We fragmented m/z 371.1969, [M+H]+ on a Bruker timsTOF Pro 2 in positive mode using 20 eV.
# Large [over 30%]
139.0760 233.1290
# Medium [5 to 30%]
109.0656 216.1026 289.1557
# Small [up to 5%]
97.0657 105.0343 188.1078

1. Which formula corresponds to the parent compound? C21H26N2O4
2. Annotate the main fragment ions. 289.1557 C16H21N2O3+, 233.1290 C13H17N2O2+, 216.1026 C13H14NO2+, 139.0760 C8H11O2+, 109.0656 C7H9O+
3. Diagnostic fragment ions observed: 105.0343 = benzoyl
4. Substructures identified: amide; methoxy; benzene ring; piperidine; furan
5. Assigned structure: COCC(NC(=O)C1CCN(C(=O)c2ccccc2)CC1)c1ccc(C)o1
6. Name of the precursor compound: 1-benzoyl-N-[2-methoxy-1-(5-methylfuran-2-yl)ethyl]piperidine-4-carboxamide
